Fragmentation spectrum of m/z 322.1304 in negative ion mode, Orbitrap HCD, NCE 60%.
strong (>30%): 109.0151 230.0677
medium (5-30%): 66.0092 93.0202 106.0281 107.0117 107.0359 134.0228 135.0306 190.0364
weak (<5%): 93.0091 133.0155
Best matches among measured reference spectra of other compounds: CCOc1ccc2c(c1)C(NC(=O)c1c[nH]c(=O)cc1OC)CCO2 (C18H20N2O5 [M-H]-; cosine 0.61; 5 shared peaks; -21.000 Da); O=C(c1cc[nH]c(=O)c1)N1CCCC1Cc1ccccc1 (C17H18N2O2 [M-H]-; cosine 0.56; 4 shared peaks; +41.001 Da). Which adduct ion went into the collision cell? [M-H]-. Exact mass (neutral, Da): 323.1382. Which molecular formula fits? C17H17N5O2. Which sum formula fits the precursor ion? C17H16N5O2-. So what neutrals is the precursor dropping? C7H8 (toluene) to 230.0677. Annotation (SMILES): O=C(c1cc(=O)n2[nH]cnc2n1)N1CCC(Cc2ccccc2)C1.
